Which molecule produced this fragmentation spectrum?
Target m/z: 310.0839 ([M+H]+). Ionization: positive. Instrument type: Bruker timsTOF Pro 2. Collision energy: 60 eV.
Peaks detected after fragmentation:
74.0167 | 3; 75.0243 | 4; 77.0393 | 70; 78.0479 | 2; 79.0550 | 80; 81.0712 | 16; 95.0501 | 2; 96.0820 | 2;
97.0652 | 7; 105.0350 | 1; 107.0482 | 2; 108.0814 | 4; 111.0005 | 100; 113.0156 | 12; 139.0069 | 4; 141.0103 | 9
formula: C15H16ClNO4
name: rac-(1R,2R,4S,5S)-4-[2-(4-chlorophenoxy)acetamido]bicyclo[3.1.0]hexane-2-carboxylic acid
smiles: O=C(COc1ccc(Cl)cc1)NC1CC(C(=O)O)C2CC12
